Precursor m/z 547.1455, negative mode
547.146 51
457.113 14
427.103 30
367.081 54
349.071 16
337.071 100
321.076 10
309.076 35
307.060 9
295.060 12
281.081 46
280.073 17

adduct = [M-H]-
formula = C26H28O13
precursor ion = C26H27O13-
fragments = 457.113 C23H21O10-, 427.103 C22H19O9-, 367.081 C20H15O7-, 349.071 C20H13O6-, 337.071 C19H13O6-, 309.076 C18H13O5-, 281.081 C17H13O4-, 280.073 C17H12O4-
class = Flavonoids / Flavonoid glycosides
np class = Shikimates and Phenylpropanoids / Flavonoids / Flavones
smiles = O=c1cc(-c2ccccc2)oc2c(C3OCC(O)C(O)C3O)c(O)c(C3OC(CO)C(O)C(O)C3O)c(O)c12
name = Chrysin 6-C-glucoside 8-C-arabinoside
instrument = Orbitrap ID-X
collision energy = merged NCE 20/45/60
